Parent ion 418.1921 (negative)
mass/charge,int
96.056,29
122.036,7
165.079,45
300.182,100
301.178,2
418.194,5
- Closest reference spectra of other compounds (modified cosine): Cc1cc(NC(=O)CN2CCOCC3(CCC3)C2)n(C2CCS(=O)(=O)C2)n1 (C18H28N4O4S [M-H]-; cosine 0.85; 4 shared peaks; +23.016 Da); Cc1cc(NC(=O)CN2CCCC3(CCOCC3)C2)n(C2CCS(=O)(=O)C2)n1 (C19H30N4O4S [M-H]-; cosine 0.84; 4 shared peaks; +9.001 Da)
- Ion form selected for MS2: [M-H]-
- Possible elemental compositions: C20H29N5O3S (+0.6 ppm), C17H36ClFNO5P (-2.4 ppm), C20H32ClF2N3S (+4.8 ppm), C14H35FN5O2PS2 (+9.5 ppm); 111 CHNOPSFCl formulas within 10 ppm
- Determine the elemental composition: C20H29N5O3S
- The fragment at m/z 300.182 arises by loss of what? C4H6O2S
- Can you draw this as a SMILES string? C1CS(=O)(=O)CC1n1nc(C)cc1NC(=O)CN(C)Cc1ccccc1N(C)C
- MS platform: Bruker timsTOF Pro 2
- Which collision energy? stepped 20/40/60 eV
- CCS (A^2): 213.0
